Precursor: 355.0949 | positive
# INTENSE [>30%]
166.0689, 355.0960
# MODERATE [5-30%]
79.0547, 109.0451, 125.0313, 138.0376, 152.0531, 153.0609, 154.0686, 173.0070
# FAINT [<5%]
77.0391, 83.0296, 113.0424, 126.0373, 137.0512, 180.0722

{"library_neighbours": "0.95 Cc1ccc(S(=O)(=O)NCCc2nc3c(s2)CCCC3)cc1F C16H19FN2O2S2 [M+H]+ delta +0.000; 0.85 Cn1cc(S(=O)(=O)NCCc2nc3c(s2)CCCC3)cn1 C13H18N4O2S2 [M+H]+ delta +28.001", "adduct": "[M+H]+", "neutral_mass": "354.0872", "candidate_formulas": "C16H19FN2O2S2 (+1.2 ppm), C9H17ClFN8O2P (-2.4 ppm), C12H23Cl2F3N2S (-9.8 ppm); 127 CHNOPSFCl formulas within 10 ppm", "formula": "C16H19FN2O2S2", "fragments": "173.0070 C7H6FO2S+; 166.0689 C9H12NS+; 154.0686 C8H12NS+; 153.0609 C8H11NS+; 152.0531 C8H10NS+; 138.0376 C7H8NS+; 113.0424 C6H9S+; 109.0451 C7H6F+", "diagnostic_ions": "109.0451 = fluorobenzyl, 77.0391 = phenyl", "rdbe": "8", "smiles": "Cc1ccc(F)c(S(=O)(=O)NCCc2nc3c(s2)CCCC3)c1", "instrument": "Bruker timsTOF Pro 2", "collision_energy": "20/40/60 eV combined", "ccs": "180.2"}
